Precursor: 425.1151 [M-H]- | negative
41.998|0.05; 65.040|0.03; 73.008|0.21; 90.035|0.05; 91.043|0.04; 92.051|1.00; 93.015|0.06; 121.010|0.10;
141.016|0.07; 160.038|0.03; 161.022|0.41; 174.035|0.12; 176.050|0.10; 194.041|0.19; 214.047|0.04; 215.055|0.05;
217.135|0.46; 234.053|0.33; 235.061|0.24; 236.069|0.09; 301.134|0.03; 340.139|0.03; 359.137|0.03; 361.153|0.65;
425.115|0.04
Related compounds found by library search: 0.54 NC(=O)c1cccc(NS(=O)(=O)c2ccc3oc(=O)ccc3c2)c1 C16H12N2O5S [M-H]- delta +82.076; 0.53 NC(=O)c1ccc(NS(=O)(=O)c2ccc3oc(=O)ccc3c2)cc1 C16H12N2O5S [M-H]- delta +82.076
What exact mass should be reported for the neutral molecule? 426.1225
Anyone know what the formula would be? C20H21F3N2O3S
Do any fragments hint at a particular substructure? 41.998 = cyanate
What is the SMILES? O=C(c1ccc(NS(=O)(=O)c2cccc(C(F)(F)F)c2)cc1)N1CCCCCC1
Which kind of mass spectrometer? Orbitrap ID-X, MSn scans merged into one pseudo-MS2
CE: stepped or merged NCE 20/40/60/75
